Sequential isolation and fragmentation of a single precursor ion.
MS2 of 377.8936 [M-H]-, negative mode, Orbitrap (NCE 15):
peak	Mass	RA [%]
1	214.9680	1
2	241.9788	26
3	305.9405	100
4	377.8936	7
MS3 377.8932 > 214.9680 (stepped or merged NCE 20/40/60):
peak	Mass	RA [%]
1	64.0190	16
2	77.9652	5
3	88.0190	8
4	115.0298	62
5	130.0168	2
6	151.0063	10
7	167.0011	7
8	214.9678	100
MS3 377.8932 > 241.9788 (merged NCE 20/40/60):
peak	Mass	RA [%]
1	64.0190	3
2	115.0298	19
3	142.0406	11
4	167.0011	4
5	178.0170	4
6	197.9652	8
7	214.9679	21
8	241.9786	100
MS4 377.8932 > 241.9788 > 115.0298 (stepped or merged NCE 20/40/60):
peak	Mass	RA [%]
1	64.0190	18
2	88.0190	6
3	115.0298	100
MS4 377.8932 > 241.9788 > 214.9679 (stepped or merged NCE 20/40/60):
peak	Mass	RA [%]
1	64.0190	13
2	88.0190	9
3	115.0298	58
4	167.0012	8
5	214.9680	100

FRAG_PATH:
C8H7Cl3N3O4S2- -(CH3Cl2NO2S)-> C7H4ClN2O2S-
C8H7Cl3N3O4S2- -(Cl2H2O2S)-> C8H5ClN3O2S- -(CHN)-> C7H4ClN2O2S-
FORMULA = C8H8Cl3N3O4S2
CLASS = Benzothiadiazines
SMILES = N1c2cc(Cl)c(S(N)(=O)=O)cc2S(=O)(=O)NC1C(Cl)Cl
